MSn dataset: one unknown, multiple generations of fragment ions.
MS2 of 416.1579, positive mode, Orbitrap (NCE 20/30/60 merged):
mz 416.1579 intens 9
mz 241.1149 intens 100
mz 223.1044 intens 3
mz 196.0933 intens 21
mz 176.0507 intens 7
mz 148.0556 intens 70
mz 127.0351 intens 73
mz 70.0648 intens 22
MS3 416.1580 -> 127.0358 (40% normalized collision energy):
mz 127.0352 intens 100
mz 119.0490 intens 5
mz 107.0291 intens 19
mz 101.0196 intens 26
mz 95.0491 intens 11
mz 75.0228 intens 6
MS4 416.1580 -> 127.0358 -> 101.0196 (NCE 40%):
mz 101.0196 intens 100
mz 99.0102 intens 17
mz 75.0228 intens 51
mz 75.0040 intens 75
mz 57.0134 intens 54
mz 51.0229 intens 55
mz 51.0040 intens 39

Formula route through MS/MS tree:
C22H21F3N3O2+ -(C15H16FN3O2)-> C7H5F2+ -(C2H2)-> C5H3F2+
adduct: [M+H]+
formula: C22H20F3N3O2
smiles: O=C(Cc1c[nH]c2ccc(F)cc12)NC1CCCN(Cc2ccc(F)cc2F)C1=O
